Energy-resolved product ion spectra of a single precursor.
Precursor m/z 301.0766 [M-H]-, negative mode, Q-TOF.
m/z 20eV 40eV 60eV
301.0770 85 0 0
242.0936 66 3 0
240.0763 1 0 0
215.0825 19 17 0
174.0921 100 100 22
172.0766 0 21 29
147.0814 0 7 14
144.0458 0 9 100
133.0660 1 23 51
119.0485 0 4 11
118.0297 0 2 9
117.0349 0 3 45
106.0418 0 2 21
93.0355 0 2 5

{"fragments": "215.0825 C12H11N2O2-; 174.0921 C11H12NO-; 172.0766 C11H10NO-; 147.0814 C10H11O-; 133.0660 C9H9O-; 119.0485 C8H7O-; 117.0349 C8H5O-", "formula": "C14H14N4O2S", "smiles": "CC(c1cc2ccccc2o1)N(C)C(=O)Nc1nncs1"}
